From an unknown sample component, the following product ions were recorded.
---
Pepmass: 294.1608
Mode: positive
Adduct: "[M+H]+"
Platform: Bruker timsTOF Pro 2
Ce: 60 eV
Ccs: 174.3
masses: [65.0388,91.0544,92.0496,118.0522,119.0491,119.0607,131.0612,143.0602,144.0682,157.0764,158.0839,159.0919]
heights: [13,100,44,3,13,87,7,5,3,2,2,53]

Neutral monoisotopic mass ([M+H]+): 294.1608 - 1.0073 = 293.1535 Da
10 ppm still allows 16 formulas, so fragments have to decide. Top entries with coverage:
C15H20FN3O2 -1.5 ppm, 100%
C18H19N3O +2.4 ppm, 100%
C11H16FN9 +7.7 ppm, 96%
C15H23N3OS -9.1 ppm, 100%
Tie-break: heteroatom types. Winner C18H19N3O (+2.4 ppm, RDBE 11); runner-up C15H20FN3O2 needs more element kinds.
Diagnostic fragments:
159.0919 C10H11N2+, loss of C8H9NO
143.0602 C9H7N2+, loss of C9H13NO
119.0607 C7H7N2+, loss of C11H13NO
119.0491 C8H7O+, loss of C10H13N3
92.0496 C6H6N+, loss of C12H14N2O
91.0544 C7H7+, loss of C11H13N3O
So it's Cc1ccccc1C(=O)NC(C)(C)c1nc2ccccc2[nH]1, which fits C18H19N3O.
